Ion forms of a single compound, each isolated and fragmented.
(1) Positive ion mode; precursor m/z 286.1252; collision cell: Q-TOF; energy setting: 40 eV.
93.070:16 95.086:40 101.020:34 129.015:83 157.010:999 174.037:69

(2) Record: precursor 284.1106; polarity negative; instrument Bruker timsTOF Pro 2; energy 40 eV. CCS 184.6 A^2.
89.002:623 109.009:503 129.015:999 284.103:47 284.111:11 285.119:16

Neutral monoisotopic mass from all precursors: 285.1179 from 286.1252 as [M+H]+; 285.1179 from 284.1106 as [M-H]-.
{"formula": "C14H17F2NO3", "fragments": "from the [M+H]+ precursor, 174.037 C7H6F2NO2+; 157.010 C7H3F2O2+; 129.015 C6H3F2O+; 101.020 C5H3F2+; 95.086 C7H11+", "smiles": "O=C(NCCC1CCCCO1)c1c(F)ccc(O)c1F"}
